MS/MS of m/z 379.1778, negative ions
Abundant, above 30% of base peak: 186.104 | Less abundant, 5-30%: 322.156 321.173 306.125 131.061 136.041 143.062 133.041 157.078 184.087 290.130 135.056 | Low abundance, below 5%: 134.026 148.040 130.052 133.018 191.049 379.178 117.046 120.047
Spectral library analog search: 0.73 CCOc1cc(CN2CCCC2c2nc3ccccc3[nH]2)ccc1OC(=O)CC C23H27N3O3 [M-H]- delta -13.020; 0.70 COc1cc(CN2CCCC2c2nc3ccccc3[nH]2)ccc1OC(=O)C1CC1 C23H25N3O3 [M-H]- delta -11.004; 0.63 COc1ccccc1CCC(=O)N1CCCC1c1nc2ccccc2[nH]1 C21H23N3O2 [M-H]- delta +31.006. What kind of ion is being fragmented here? [M-H]-. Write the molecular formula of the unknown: C21H24N4O3. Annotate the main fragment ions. 322.156 C19H20N3O2-; 321.173 C19H21N4O-; 186.104 C11H12N3-. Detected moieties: amide, methoxy, tertiary amine, benzene ring, pyrrolidine, imidazole. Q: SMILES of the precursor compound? COc1ccc(CN2CCCC2c2nc3ccccc3[nH]2)cc1OCC(N)=O. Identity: 2-(5-{[2-(1H-1,3-benzodiazol-2-yl)pyrrolidin-1-yl]methyl}-2-methoxyphenoxy)acetamide. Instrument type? Bruker timsTOF Pro 2. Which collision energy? 40 eV. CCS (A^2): 189.7.
